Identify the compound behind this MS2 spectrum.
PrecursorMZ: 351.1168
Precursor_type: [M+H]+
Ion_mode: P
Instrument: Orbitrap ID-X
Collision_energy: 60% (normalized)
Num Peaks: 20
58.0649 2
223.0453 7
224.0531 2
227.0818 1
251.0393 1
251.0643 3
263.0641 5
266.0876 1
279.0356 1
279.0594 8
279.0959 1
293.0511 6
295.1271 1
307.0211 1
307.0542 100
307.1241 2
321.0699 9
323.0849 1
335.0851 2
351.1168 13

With [M+H]+ as the ion type, we get M = 351.1168 - 1.0073 = 350.1095.
Filtering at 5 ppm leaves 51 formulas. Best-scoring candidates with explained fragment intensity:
C11H20FN6O2PS +1.5 ppm, 97%
C14H17F3N2O5 +1.6 ppm, 96%
C20H18N2O2S +1.8 ppm, 97%
C12H14N8O5 +2.3 ppm, 96%
C10H16F2N8O2S +2.9 ppm, 97%
Equal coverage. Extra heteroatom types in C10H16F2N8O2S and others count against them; C20H18N2O2S stands (+1.8 ppm, RDBE 13).
Fragment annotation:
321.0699 C18H13N2O2S+, loss of C2H6
307.0542 C17H11N2O2S+, loss of C3H8
279.0594 C16H11N2OS+, loss of C4H8O
263.0641 C16H11N2S+, loss of C4H8O2
251.0643 C15H11N2S+, loss of C5H8O2
What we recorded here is Coumarin 6, with formula C20H18N2O2S and SMILES CCN(CC)c1ccc2cc(-c3nc4ccccc4s3)c(=O)oc2c1.
Which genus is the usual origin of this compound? Ferula
